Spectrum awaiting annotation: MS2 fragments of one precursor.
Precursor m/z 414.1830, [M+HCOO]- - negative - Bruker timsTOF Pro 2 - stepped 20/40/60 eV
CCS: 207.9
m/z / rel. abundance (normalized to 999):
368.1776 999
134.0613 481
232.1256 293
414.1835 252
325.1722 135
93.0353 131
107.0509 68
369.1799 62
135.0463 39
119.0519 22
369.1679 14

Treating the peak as [M+HCOO]- leaves a neutral of 414.1830 - 44.9982 = 369.1848 Da.
Elemental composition C21H24FN3O2 (-1.2 ppm, RDBE 11), picked from 48 formulas within 10 ppm.
Which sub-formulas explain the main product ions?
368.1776 C21H23FN3O2-, loss of formic acid from the adduct (CH2O2)
325.1722 C20H22FN2O-, loss of C2H3NO3
232.1256 C13H15FN3-, loss of C9H10O4
134.0613 C8H8NO-, loss of C14H17FN2O3
Identified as 3-(2,3-dihydro-1-benzofuran-3-yl)-1-{1-[(4-fluorophenyl)methyl]piperidin-4-yl}urea (C21H24FN3O2); SMILES: O=C(NC1CCN(Cc2ccc(F)cc2)CC1)NC1COc2ccccc21
